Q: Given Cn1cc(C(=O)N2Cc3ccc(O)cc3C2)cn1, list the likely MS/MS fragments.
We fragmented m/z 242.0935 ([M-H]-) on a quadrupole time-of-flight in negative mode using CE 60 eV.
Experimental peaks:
ms2 = {107.050: 5, 130.030: 6, 131.037: 21, 132.047: 100}
Ion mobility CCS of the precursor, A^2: 163.0
